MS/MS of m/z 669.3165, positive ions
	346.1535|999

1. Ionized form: [2M+Na]+
2. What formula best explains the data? C19H21N3O2
3. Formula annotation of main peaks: 346.1535 C19H21N3NaO2+
4. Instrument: Bruker timsTOF Pro 2
5. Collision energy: 20 eV
6. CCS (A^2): 255.7
